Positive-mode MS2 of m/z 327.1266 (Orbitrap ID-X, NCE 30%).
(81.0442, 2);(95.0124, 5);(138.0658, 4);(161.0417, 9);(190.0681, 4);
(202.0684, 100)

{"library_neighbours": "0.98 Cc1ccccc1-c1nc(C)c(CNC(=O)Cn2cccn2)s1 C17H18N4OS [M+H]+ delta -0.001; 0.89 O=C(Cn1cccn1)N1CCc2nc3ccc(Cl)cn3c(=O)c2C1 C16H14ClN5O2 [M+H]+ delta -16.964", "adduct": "[M+H]+", "formula": "C17H18N4OS", "precursor_ion": "C17H19N4OS+", "smiles": "CCn1c(C2CCN(C(=O)c3ccsc3)C2)nc2cccnc21", "name": "3-{3-ETHYL-3H-IMIDAZO[4,5-B]PYRIDIN-2-YL}-1-(THIOPHENE-3-CARBONYL)PYRROLIDINE"}
